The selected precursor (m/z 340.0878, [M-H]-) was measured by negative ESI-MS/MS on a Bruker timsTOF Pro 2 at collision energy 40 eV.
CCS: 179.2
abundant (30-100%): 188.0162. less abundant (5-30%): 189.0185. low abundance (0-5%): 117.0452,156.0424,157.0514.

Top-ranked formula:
C16H15N5O2S
Inferred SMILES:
CC(NC(=O)CSc1nnc2[nH]c3ccccc3n12)c1ccco1
